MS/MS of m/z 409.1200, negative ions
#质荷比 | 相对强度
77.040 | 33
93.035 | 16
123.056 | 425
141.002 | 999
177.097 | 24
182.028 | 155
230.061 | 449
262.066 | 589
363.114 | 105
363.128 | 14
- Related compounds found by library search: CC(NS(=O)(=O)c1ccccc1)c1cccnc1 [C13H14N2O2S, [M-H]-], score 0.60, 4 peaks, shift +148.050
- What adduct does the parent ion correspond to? [M+HCOO]-
- Empirical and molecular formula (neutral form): C16H20N4O4S
- Elemental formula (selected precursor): C17H21N4O6S-
- Which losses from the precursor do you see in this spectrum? CH2O2 (formic acid from the adduct) to 363.114
- Proposed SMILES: CNC(=O)c1ccc(S(=O)(=O)N2CCOC(c3cnn(C)c3)C2)cc1
- Instrument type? Bruker timsTOF Pro 2
- Energy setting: 40 eV
- CCS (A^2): 191.0
